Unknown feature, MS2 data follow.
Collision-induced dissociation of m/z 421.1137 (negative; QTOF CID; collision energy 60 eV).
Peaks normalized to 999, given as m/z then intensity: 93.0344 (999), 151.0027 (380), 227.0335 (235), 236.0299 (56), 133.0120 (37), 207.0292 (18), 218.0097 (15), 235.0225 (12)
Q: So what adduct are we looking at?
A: [M-H]-
Q: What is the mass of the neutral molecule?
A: 422.1213
Q: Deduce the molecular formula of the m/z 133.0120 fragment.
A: C8H5S-
Q: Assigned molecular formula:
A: C22H19FN4O2S
Q: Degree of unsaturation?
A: 15
Q: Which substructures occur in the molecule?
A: amide; benzene ring; thiophene; aryl fluoride
Q: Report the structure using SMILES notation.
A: O=C(NCc1nnc2n1CCC2)c1sc2cccc(F)c2c1COc1ccccc1
